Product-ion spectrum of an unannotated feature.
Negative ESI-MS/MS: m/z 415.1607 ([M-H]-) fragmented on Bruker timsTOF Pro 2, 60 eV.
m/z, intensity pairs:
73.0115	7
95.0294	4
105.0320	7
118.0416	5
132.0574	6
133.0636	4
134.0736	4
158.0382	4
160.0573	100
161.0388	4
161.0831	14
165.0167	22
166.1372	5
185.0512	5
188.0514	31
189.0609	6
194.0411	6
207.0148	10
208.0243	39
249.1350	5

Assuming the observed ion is [M-H]-, M is 415.1607 + 1.0073 = 416.1680 Da.
Of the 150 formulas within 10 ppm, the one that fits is C21H25FN4O2S (-0.6 ppm, RDBE 11).
Observed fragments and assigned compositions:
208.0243 C10H7FNOS-, loss of C11H17N3O
118.0416 C6H4N3-, loss of C15H20FNO2S
95.0294 C6H4F-, loss of C15H20N4O2S
Matched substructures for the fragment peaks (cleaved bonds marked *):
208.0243 *n1c(-c2ccc(F)cc2)c(C)sc1=O
95.0294 *c1ccc(F)cc1
Correct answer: CCc1c(NC(=O)Cn2c(-c3ccc(F)cc3)c(C)sc2=O)cnn1CC(C)C with formula C21H25FN4O2S
